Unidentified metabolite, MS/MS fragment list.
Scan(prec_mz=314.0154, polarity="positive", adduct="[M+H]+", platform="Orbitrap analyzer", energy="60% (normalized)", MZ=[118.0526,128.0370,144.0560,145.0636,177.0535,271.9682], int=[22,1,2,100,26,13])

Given [M+H]+, one obtains M = 314.0154 - 1.0073 = 313.0081 Da.
Allowing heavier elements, C11H12IN3 fits at +1.7 ppm (RDBE 7).
Fragments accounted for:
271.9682 C8H7IN3+, loss of propene (C3H6)
145.0636 C8H7N3+, loss of C3H6I
The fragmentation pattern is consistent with CC(C)Nc1ncnc2ccc(I)cc12, formula C11H12IN3.
